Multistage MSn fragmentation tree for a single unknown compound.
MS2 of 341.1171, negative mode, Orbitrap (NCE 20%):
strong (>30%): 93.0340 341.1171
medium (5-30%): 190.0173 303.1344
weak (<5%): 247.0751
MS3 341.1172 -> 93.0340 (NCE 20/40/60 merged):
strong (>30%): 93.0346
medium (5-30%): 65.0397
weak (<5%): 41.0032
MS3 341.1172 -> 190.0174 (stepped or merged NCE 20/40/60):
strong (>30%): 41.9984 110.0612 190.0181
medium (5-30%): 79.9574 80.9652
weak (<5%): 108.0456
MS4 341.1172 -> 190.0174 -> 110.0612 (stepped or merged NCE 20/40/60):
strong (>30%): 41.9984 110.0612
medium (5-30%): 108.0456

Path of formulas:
C15H21N2O5S- -(C9H16N2O4S)-> C6H5O-
C15H21N2O5S- -(C9H13NO)-> C6H8NO4S- -(O3S)-> C6H8NO-
{"adduct": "[M-H]-", "formula": "C15H22N2O5S", "smiles": "CN(CCOc1ccccc1)S(=O)(=O)N1CCC(C(=O)O)CC1"}
